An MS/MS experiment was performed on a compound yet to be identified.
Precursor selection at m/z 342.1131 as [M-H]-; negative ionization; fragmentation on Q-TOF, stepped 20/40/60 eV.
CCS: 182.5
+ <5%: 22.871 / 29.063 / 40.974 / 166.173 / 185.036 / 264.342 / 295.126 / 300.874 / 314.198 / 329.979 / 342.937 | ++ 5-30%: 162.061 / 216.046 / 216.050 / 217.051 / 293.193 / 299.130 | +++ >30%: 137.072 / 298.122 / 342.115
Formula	C14H21N3O5S
Groups	carboxylic acid; sulfonamide; pyrrolidine; pyrazole
Smiles	O1CCC(n2cc(S(=O)(=O)N3CCC(C(=O)O)C3CC)cn2)C1
